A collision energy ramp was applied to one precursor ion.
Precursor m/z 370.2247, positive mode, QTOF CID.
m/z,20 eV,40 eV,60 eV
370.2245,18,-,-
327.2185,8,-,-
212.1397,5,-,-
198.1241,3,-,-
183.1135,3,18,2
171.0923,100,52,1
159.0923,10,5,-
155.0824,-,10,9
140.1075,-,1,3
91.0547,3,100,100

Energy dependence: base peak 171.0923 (C11H11N2+) at low CE -> 91.0547 (C7H7+) at high CE.
Adduct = [M+H]+
Fragments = 183.1135 C9H15N2O2+, 171.0923 C11H11N2+, 155.0824 C7H11N2O2+, 91.0547 C7H7+
Formula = C20H27N5O2
Name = N-[(1-benzyl-1H-pyrazol-4-yl)methyl]-3-(morpholin-4-yl)pyrrolidine-1-carboxamide
Smiles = O=C(NCc1cnn(Cc2ccccc2)c1)N1CCC(N2CCOCC2)C1
